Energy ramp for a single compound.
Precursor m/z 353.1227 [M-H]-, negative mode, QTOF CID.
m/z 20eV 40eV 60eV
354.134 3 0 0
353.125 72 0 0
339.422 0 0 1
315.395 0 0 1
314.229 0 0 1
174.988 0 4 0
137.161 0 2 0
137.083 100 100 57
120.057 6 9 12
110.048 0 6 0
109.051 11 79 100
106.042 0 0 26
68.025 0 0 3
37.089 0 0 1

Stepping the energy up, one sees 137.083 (C6H9N4-) lose its lead to 109.051 (C4H5N4-).
- What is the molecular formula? C16H17F3N4O2
- Best-matching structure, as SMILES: O=C(Cc1cccc(OCC(F)(F)F)c1)NC1(c2nnc[nH]2)CCC1
